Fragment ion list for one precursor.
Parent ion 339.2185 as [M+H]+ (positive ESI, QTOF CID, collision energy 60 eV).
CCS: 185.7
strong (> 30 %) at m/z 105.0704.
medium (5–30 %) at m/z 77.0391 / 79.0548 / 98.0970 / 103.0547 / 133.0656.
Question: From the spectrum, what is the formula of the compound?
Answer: C20H26N4O
Question: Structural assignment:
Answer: Cc1ccc(C)c(C(=O)N(Cc2cncnc2)C2CCCNCC2)c1
Question: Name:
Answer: N-(azepan-4-yl)-2,5-dimethyl-N-[(pyrimidin-5-yl)methyl]benzamide
